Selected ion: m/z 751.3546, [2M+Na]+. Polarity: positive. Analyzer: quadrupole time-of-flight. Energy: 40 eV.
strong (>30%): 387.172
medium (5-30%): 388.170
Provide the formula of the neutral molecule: C19H28N2O3S
